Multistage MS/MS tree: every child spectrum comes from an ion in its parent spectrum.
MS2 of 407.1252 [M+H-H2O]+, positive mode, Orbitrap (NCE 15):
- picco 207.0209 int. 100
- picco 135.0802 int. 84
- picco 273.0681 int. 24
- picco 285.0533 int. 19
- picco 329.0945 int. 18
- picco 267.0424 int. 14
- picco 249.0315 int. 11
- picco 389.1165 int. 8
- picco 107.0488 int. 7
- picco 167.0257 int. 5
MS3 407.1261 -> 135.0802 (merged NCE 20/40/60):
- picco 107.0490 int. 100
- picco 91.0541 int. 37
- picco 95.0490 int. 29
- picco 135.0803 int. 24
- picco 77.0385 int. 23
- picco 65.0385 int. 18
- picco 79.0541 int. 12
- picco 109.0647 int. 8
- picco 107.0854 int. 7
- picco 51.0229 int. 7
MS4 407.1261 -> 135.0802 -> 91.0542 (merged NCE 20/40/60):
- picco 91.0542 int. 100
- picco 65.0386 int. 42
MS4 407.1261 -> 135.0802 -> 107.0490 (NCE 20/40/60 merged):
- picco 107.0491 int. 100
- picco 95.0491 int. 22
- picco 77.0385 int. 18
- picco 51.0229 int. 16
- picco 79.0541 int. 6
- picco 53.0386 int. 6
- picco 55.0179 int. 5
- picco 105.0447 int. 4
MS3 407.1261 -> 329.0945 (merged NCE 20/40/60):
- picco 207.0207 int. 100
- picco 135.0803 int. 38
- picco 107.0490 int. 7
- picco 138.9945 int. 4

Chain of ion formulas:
C21H24ClO6+ -(C12H13ClO5)-> C9H11O+ -(C2H4O)-> C7H7+
C21H24ClO6+ -(C12H13ClO5)-> C9H11O+ -(C2H4)-> C7H7O+
C21H24ClO6+ -(C2H6O3)-> C19H18ClO3+
1. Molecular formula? C21H25ClO7
2. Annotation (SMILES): CCOc1ccc(Cc2cc(C3(O)OC(CO)C(O)C(O)C3O)ccc2Cl)cc1
3. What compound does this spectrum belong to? Dapagliflozin impurity
